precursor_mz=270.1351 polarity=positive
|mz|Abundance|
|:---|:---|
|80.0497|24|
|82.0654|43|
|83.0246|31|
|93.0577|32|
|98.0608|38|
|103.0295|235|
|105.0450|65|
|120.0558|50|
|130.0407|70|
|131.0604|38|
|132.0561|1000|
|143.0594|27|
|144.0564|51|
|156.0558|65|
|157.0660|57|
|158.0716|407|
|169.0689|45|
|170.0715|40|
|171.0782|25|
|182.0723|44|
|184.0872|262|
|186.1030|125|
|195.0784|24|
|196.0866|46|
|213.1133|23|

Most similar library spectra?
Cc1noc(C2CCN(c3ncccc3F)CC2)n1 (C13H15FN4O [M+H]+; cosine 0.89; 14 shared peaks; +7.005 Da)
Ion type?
[M+H]+
Candidate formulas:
C14H15N5O (+0.6 ppm), C11H21F2NO2S (+6.4 ppm), C7H20N5O4P (+9.4 ppm); 16 CHNOPSFCl formulas within 10 ppm
Deduce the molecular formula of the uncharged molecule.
C14H15N5O
What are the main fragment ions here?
184.0872 C11H10N3+; 158.0716 C9H8N3+; 132.0561 C7H6N3+
Please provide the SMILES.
Cc1noc(C2CCN(c3ccc(C#N)cn3)CC2)n1
Can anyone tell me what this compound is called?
6-[4-(3-methyl-1,2,4-oxadiazol-5-yl)piperidin-1-yl]pyridine-3-carbonitrile
Instrument:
Bruker timsTOF Pro 2
Collision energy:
40 eV
CCS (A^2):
167.0
